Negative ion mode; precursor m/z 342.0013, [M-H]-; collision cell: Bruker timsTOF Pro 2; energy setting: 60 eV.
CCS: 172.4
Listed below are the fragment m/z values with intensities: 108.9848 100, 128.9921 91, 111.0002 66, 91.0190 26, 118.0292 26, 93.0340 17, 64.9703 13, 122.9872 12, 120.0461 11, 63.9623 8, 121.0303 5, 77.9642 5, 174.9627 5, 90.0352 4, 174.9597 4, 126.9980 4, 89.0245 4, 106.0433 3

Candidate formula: C14H11ClFNO4S. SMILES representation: O=S(=O)(NCc1ccc2c(c1)OCO2)c1ccc(Cl)cc1F.
